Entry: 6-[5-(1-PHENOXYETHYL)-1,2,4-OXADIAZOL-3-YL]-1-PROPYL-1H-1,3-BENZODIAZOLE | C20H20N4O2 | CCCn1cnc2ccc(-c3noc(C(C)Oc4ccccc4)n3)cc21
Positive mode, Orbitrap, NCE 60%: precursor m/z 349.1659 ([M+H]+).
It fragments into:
Intense, 30-100%: 144.056; 186.103; 213.077 [C11H9N4O+]; 255.124 [C14H15N4O+]
Moderate, 5-30%: 159.067 [C8H7N4+]; 256.132
Faint, 0-5%: 160.051; 201.114 [C11H13N4+]; 202.098
